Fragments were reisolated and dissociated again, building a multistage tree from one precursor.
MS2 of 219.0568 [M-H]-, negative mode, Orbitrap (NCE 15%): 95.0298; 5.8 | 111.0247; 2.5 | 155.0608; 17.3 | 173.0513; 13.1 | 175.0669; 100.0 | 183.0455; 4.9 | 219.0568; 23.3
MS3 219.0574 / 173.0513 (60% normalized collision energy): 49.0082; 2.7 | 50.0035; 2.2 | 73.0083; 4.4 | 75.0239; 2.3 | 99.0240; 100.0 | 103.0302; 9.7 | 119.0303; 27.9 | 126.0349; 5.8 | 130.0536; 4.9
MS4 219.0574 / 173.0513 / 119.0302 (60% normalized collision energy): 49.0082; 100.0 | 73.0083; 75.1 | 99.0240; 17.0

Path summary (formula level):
C11H8FN2O2-, minus CH2O2 gives C10H6FN2-, minus C2H2N2 gives C8H4F-
Q: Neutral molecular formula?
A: C11H9FN2O2
Q: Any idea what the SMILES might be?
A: Cn1cncc1-c1cc(F)ccc1C(=O)O
